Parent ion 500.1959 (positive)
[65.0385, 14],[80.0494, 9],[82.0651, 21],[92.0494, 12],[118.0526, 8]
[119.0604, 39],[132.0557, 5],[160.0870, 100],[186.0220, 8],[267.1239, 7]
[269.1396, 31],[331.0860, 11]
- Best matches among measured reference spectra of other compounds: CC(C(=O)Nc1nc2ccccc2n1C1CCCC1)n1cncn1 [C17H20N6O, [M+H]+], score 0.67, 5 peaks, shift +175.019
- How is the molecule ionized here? [M+H]+
- Mass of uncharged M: 499.1889
- Elemental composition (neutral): C24H29N5O5S
- Interpreted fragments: 331.0860 C15H15N4O3S+, 269.1396 C15H17N4O+, 160.0870 C9H10N3+, 119.0604 C7H7N2+, 92.0494 C6H6N+, 82.0651 C5H8N+, 80.0494 C5H6N+, 65.0385 C5H5+
- Into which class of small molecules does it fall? Benzimidazoles
- What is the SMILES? CCOC(=O)c1c(C)[nH]c(C)c1S(=O)(=O)N1CCC(C(=O)N2CCn3c2nc2ccccc23)CC1
- Instrument: Orbitrap ID-X, MSn scans merged into one pseudo-MS2
- Energy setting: NCE 20/30/40/60 merged
